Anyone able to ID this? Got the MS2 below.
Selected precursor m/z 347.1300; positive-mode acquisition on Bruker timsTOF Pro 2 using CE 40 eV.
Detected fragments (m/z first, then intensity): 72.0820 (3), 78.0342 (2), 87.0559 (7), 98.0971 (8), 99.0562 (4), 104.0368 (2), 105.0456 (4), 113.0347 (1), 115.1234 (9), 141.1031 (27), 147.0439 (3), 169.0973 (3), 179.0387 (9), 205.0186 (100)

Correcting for [M+H]+, the parent compound comes out at 347.1300 - 1.0073 = 346.1227 Da.
Taking C15H18N6O2S from the 81 candidates at 10 ppm (+4.4 ppm error, RDBE 10).
Explained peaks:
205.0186 C8H5N4OS+, loss of C7H14N2O
179.0387 C7H7N4S+, loss of C8H12N2O2
141.1031 C7H13N2O+, loss of C8H6N4OS
115.1234 C6H15N2+, loss of C9H4N4O2S
105.0456 C6H5N2+, loss of C9H14N4O2S
99.0562 C4H7N2O+, loss of C11H12N4OS
98.0971 C6H12N+, loss of C9H7N5O2S
87.0559 C3H7N2O+, loss of C12H12N4OS
72.0820 C4H10N+, loss of C11H9N5O2S; valine immonium
These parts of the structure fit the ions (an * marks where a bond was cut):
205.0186 *C(=O)Nc1nnc(-c2ccccn2)s1
179.0387 *Nc1nnc(-c2ccccn2)s1
141.1031 *N1CCNC(=O)C1C(C)C
99.0562 *C1C(=O)NCCN1*
Our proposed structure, CC(C)C1C(=O)NCCN1C(=O)Nc1nnc(-c2ccccn2)s1, matches the formula C15H18N6O2S.
